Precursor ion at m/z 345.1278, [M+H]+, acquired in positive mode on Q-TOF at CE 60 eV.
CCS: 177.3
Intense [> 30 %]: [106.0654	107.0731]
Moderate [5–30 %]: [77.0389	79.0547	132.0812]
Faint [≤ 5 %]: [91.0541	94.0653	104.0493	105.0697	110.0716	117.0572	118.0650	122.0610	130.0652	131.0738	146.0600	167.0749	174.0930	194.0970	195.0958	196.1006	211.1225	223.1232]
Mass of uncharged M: 344.1195
Possible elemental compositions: C14H23ClF2O5 (+0.9 ppm), C18H20N2O3S (+3.1 ppm), C21H16F4 (+5.0 ppm), C11H23ClFN4O3P (+7.2 ppm); 79 CHNOPSFCl formulas within 10 ppm
Determine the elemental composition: C18H20N2O3S
What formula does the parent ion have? C18H21N2O3S+
Suggested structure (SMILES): CC(=O)N1CCCc2ccc(S(=O)(=O)Nc3ccc(C)cc3)cc21
Identified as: 1-acetyl-N-(4-methylphenyl)-1,2,3,4-tetrahydroquinoline-7-sulfonamide
